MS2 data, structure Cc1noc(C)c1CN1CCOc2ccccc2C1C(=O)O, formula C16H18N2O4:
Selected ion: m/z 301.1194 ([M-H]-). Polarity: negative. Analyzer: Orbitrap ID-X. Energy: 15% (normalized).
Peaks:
(69.0344,999) | (110.0612,240) C6H8NO- | (146.0611,496) C9H8NO- | (257.1297,107) C15H17N2O2- | (301.1198,41) C16H17N2O4-
